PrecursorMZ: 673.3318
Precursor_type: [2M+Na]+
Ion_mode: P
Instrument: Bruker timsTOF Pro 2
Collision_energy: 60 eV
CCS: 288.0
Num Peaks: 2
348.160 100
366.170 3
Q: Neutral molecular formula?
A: C17H27NO3S
Q: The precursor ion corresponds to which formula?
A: C34H54N2NaO6S2+
